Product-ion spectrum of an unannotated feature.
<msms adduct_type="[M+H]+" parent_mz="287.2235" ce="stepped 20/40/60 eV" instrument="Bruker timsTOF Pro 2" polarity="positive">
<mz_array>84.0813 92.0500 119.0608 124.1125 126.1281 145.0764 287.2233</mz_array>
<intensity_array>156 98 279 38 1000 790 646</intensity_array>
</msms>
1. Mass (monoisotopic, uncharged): 286.2157
2. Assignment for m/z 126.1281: C8H16N+
3. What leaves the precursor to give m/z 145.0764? C8H18N2
4. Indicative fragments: 84.0813 = tetrahydropyridinium (piperidine type)
5. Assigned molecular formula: C17H26N4
6. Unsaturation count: 7
7. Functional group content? secondary amine, tertiary amine, pyridine, piperidine, imidazole
8. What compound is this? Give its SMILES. Cc1cccn2cc(CNC3CCN(C(C)C)CC3)nc12
